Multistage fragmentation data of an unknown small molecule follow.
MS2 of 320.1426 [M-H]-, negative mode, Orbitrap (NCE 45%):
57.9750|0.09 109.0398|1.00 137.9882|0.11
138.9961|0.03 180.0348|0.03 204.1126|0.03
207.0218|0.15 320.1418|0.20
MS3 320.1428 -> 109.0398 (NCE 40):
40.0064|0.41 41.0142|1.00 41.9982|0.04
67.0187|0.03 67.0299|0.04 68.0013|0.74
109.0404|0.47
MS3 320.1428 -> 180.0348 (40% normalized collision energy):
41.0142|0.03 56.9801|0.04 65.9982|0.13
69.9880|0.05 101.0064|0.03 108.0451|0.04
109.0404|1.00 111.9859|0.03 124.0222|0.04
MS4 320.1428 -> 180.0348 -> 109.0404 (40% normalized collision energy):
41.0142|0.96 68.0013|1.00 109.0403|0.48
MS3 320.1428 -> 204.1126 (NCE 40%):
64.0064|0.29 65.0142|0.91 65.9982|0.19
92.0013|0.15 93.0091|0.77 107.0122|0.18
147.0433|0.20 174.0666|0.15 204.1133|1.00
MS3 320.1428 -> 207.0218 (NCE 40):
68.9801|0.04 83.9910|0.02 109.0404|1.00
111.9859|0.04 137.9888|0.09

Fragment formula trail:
C16H22N3O2S- -(C7H15N)-> C9H7N2O2S-
Molecular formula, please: C16H23N3O2S
Annotated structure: CCC1CCCCN1C(=O)Cc1csc(NC(=O)C2CC2)n1
